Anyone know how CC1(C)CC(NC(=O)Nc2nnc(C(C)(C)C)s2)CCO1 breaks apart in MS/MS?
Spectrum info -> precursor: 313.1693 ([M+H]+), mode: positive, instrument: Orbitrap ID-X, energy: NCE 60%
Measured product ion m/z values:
mass/charge,Relative
43.029,11
47.990,6
55.054,13
56.049,5
57.070,22
59.990,5
69.070,6
74.060,7
75.001,74
89.042,5
102.012,37
116.053,14
127.991,7
141.048,8
158.075,100
184.054,15
